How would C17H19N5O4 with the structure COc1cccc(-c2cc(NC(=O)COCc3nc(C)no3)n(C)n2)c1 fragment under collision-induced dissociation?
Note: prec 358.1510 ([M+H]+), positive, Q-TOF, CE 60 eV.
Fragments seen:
MODERATE, 5-30%:
158.0772,159.0874,161.0892,145.0756 [C9H9N2+],146.0680,189.0931,172.0879 [C10H10N3+],160.0818,204.1137 [C11H14N3O+],200.0830 [C11H10N3O+]
MAJOR, 30-100%:
173.0896,201.0909,188.0942,187.0850,216.1140 [C12H14N3O+]
Collision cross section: 188.2
